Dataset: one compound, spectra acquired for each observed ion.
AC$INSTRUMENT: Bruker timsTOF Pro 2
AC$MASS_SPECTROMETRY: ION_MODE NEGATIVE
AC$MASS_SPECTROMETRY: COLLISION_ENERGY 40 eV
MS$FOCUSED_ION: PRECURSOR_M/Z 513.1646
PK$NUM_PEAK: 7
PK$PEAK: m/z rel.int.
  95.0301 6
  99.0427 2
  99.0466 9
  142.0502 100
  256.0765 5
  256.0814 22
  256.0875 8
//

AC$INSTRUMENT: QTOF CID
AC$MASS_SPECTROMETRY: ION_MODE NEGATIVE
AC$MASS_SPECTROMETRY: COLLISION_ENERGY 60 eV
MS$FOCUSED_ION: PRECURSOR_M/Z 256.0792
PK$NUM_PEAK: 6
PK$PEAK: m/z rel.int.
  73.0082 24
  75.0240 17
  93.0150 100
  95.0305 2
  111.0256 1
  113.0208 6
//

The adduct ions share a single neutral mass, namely 257.0859 from 513.1646 as [2M-H]-, 257.0865 from 256.0792 as [M-H]-.
What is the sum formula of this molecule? C12H13F2NO3
What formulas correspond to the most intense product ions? from the [2M-H]- precursor, 142.0502 C6H8NO3-; 99.0466 C5H7O2-; 95.0301 C6H4F-
Which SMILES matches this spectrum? CC(C)C(NC(=O)c1c(F)cccc1F)C(=O)O
